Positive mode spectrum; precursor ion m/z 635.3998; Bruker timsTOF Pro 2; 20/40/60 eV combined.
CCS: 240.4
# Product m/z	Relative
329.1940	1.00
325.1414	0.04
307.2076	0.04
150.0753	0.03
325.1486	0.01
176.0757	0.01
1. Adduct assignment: [2M+Na]+
2. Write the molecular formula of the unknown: C16H26N4O2
